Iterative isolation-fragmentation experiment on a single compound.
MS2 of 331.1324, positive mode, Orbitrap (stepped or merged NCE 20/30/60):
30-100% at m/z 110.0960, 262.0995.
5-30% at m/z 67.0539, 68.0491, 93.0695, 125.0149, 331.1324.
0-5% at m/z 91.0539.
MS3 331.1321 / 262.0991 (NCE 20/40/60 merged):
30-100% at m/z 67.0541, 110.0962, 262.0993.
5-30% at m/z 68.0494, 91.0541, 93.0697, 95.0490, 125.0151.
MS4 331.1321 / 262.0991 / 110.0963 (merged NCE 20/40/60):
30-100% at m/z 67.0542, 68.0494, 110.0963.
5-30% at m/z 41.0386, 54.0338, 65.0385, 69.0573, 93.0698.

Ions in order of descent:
C17H20ClN4O+, minus C2H3N3 gives C15H17ClNO+, minus C8H5ClO gives C7H12N+
Precursor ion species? [M+H]+
Give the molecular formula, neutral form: C17H19ClN4O
Common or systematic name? 2-(4-chlorophenyl)-1-[3-(1H-1,2,3-triazol-1-yl)-8-azabicyclo[3.2.1]octan-8-yl]ethan-1-one
Give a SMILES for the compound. O=C(Cc1ccc(Cl)cc1)N1C2CCC1CC(n1ccnn1)C2
